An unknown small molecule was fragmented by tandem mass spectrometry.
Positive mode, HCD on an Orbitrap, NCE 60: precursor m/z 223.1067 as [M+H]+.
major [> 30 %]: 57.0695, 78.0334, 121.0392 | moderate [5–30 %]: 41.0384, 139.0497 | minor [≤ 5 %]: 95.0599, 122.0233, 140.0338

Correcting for [M+H]+, the parent compound comes out at 223.1067 - 1.0073 = 222.0994 Da.
There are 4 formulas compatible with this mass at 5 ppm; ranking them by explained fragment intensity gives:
C11H14N2O3 -4.6 ppm, 100%
C6H15ClN6O -0.7 ppm, 45%
C9H16F2N2S -3.6 ppm, 42%
Most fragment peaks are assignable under C11H14N2O3, so it is kept (-4.6 ppm, RDBE 6).
So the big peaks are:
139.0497 C6H7N2O2+, loss of C5H8O
121.0392 C6H5N2O+, loss of C5H10O2
78.0334 C5H4N+, loss of C6H11NO3
57.0695 C4H9+, loss of C7H6N2O3; butyl cation
41.0384 C3H5+, loss of C8H10N2O3
Taken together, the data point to CC(C)(C)C(=O)Nc1ccncc1C(=O)O (C11H14N2O3).
